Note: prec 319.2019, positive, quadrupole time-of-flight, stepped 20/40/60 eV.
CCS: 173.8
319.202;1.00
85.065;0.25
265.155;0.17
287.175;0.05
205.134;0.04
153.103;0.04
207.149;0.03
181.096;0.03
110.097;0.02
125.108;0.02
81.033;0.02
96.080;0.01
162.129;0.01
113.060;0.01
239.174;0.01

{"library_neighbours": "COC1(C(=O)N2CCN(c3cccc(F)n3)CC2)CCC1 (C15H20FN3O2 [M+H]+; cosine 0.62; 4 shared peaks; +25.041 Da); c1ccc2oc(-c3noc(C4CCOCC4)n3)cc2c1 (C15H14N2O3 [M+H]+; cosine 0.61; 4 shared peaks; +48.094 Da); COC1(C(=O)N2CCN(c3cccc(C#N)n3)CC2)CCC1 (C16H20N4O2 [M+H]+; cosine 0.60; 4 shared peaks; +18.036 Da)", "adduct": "[M+H-CH3OH]+", "formula": "C19H30N2O4", "groups": "amide; methoxy; piperidine; pyrrolidine", "smiles": "COC(C(=O)N1CC2CCCN(C(=O)C(OC)C3CC3)C2C1)C1CC1"}
